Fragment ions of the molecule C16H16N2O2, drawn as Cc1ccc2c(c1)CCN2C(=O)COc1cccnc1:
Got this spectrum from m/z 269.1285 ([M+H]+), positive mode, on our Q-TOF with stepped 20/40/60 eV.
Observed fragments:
[91.0547, 109] <C7H7+>;
[96.0448, 109] <C5H6NO+>;
[105.0702, 68] <C8H9+>;
[117.0602, 189];
[119.0817, 101];
[130.0656, 542] <C9H8N+>;
[131.0732, 484] <C9H9N+>;
[134.0969, 293] <C9H12N+>;
[136.0398, 205] <C7H6NO2+>;
[146.0969, 892] <C10H12N+>;
[174.0919, 167] <C11H12NO+>;
[269.1293, 999] <C16H17N2O2+>
Ion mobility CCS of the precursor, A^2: 169.2
